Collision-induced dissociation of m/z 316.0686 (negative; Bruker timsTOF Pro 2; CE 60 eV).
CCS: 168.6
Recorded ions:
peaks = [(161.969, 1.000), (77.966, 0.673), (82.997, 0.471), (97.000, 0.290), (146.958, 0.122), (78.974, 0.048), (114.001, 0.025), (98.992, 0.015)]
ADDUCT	[M-H]-
FORMULA	C13H19NO4S2
RDBE	5
SMILES	O=C(O)C1CCCCCCC1NS(=O)(=O)c1ccsc1
